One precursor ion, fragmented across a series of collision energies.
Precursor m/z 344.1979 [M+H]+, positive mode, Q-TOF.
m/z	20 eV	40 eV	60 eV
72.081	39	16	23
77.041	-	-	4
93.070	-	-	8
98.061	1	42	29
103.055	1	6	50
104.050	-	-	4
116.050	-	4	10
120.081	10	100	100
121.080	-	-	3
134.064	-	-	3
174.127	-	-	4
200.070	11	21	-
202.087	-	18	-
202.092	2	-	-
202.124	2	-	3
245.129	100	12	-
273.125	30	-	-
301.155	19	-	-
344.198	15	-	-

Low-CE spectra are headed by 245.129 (C14H17N2O2+); high-CE spectra are headed by 120.081 (C8H10N+).
Fragments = 301.155 C17H21N2O3+; 273.125 C15H17N2O3+; 245.129 C14H17N2O2+; 202.087 C12H12NO2+; 200.070 C12H10NO2+; 120.081 C8H10N+; 103.055 C8H7+; 98.061 C5H8NO+
Formula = C19H25N3O3
Smiles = CN1CC(C(=O)NC(Cc2ccccc2)C(=O)N2CCCC2)CC1=O
